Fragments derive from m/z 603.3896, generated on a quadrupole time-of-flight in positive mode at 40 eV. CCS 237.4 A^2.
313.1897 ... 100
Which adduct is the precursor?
[2M+Na]+
Q: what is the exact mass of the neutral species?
290.1994
Molecular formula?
C17H26N2O2
Degrees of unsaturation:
6
